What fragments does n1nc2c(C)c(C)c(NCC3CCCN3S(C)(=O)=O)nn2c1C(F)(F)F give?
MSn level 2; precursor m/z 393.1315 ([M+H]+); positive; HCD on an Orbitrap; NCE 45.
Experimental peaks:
ABUNDANT [above 30% of base peak] at m/z 245.088 / 70.065 [C4H8N+] / 217.070 [C8H8F3N4+] / 232.080 [C8H9F3N5+] / 84.081 [C5H10N+] / 162.058 [C6H12NO2S+] / 393.131 [C14H20F3N6O2S+].
LESS ABUNDANT [5-30%] at m/z 315.154 [C13H18F3N6+].
